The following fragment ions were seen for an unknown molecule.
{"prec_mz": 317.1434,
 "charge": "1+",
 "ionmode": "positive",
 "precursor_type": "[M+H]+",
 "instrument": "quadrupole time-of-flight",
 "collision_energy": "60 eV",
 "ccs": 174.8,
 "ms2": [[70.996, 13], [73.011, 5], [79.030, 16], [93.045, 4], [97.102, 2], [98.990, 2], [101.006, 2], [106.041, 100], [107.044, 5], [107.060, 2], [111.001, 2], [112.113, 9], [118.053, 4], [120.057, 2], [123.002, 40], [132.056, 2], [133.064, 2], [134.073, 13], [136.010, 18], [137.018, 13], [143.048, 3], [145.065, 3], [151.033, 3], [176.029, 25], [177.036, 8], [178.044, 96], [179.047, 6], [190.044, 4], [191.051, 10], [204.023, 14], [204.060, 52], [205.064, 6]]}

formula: C16H20N4OS
name: 2-[5-(2-ethyl-5-methylpyrrolidine-1-carbonyl)-4-methyl-1,3-thiazol-2-yl]pyrimidine
smiles: CCC1CCC(C)N1C(=O)c1sc(-c2ncccn2)nc1C
